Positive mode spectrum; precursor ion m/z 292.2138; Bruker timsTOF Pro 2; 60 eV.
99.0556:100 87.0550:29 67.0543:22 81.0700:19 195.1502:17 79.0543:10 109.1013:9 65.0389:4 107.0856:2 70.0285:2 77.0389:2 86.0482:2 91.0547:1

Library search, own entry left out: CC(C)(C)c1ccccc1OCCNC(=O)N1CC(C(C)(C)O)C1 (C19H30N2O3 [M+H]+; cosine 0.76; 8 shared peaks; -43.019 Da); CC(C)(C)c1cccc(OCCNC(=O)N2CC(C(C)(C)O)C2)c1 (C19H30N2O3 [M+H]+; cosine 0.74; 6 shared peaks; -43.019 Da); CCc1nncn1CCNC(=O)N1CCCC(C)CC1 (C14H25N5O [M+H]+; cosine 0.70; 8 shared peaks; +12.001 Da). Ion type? [M+H]+. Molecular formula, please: C15H25N5O. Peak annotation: 195.1502 C11H19N2O+; 99.0556 C4H7N2O+; 87.0550 C3H7N2O+; 81.0700 C6H9+; 67.0543 C5H7+. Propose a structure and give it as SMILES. CCc1nncn1CCNC(=O)N1CCC2CCCCC21.
